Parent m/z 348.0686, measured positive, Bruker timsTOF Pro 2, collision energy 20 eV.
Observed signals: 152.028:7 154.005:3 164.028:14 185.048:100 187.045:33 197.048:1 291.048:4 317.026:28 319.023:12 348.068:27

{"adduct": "[M+H]+", "formula": "C15H14ClN5OS", "rdbe": "11", "smiles": "CNC(=O)c1ccc(NCc2nc(-c3cccs3)n[nH]2)cc1Cl", "name": "2-chloro-N-methyl-4-({[3-(thiophen-2-yl)-1H-1,2,4-triazol-5-yl]methyl}amino)benzamide"}
